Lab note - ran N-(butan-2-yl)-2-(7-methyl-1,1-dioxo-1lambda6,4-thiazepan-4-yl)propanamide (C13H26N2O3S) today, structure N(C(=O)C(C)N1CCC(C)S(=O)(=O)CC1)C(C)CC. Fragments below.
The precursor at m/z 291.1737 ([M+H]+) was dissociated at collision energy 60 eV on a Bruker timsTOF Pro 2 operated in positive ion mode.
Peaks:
strong (>30%): 110.0969 [C7H12N+]
medium (5-30%): 70.0658 [C4H8N+] 82.0654 [C5H8N+] 83.0728 [C5H9N+] 84.0813 [C5H10N+] 95.0730 [C6H9N+] 96.0809 [C6H10N+] 104.0165 [C3H6NOS+] 108.0809 [C7H10N+] 121.0321 [C4H9O2S+] 124.1122 [C8H14N+] 190.0899 [C8H16NO2S+]
weak (<5%): 68.0499 [C4H6N+] 72.0808 [C4H10N+] 77.0053 [C2H5OS+] 81.0339 [C5H5O+] 81.0702 [C6H9+] 94.0648 [C6H8N+] 98.0967 [C6H12N+] 110.0604 [C6H8NO+]
CCS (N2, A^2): 169.6
